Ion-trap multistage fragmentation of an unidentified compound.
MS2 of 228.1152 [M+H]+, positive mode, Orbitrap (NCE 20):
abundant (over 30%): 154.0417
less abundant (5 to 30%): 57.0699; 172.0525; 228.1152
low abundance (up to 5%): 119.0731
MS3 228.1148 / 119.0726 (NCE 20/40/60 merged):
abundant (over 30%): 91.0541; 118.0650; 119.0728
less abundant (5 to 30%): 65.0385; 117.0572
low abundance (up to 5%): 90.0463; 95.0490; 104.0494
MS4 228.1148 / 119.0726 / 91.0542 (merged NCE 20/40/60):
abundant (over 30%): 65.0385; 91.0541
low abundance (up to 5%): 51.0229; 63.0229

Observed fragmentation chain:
C12H19ClNO+, minus C4H10ClO gives C8H9N+, minus CH2N gives C7H7+
Formula	C12H18ClNO
Smiles	CC(C)(C)NCC(O)c1ccccc1Cl
